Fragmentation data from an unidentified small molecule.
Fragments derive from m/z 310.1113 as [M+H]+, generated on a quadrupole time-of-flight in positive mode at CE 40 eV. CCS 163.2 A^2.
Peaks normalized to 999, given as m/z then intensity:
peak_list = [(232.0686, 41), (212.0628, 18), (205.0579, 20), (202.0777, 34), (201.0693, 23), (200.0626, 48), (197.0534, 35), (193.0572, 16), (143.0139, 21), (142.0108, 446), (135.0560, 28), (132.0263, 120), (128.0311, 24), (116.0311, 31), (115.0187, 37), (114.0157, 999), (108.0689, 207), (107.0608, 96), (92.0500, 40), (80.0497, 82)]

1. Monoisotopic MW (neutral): 309.1037
2. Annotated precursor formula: C13H14F2N5O2+
3. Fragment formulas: 197.0534 C9H7F2N2O+; 142.0108 C6H2F2NO+; 116.0311 C5H4F2N+; 114.0157 C5H2F2N+; 107.0608 C6H7N2+; 80.0497 C5H6N+
4. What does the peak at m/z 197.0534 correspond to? C9H7F2N2O+
5. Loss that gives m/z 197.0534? C4H7N3O
6. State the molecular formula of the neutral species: C13H13F2N5O2
7. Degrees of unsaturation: 9
8. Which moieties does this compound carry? amide, methoxy, pyridine, pyrrolidine, aryl fluoride
9. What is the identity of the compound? 3,5-difluoro-2-[(3S,4S)-3-methoxy-4-(1H-1,2,3-triazol-4-yl)pyrrolidine-1-carbonyl]pyridine
10. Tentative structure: COC1CN(C(=O)c2ncc(F)cc2F)CC1c1c[nH]nn1
